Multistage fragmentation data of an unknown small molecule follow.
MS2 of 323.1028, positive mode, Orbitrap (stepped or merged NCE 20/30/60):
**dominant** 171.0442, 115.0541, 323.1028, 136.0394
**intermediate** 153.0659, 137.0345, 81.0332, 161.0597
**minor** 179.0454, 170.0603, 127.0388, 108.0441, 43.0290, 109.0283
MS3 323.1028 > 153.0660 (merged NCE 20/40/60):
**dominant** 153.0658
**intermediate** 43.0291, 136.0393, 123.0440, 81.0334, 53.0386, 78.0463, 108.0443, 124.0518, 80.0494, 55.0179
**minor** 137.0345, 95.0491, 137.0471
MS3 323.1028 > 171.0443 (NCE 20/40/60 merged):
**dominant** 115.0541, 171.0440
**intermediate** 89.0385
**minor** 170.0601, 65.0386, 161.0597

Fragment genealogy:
C18H15N2O4+ -(C11H6O2)-> C7H9N2O2+
C18H15N2O4+ -(C7H8N2O2)-> C11H7O2+
Adduct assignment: [M+H]+
Molecular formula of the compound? C18H14N2O4
Based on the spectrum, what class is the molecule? Naphthalenecarboxylic acids and derivatives
Propose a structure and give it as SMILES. O=C(NN=Cc1ccc(O)c(O)c1)c1cc2ccccc2cc1O
Name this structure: Dynasore
